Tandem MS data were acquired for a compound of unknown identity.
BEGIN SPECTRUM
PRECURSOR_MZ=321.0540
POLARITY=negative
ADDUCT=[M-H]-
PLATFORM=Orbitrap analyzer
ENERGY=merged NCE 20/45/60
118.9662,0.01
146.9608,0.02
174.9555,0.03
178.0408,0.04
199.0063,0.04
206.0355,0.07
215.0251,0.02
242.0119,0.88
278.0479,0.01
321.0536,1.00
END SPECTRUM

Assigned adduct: [M-H]-. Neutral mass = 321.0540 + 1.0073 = 322.0613 Da.
Accurate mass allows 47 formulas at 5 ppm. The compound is C17H11ClN4O (-2.7 ppm, 14 rings plus double bonds).
The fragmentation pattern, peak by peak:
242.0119 C12H5ClN3O-, loss of C5H5N
206.0355 C12H4N3O-, loss of C5H6ClN
199.0063 C11H4ClN2-, loss of C6H6N2O
178.0408 C11H4N3-, loss of C6H6ClNO
We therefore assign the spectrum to n1ccc2c(c1)[nH]c1c(NC(=O)c3cccnc3)cc(Cl)cc12, a compound of formula C17H11ClN4O.
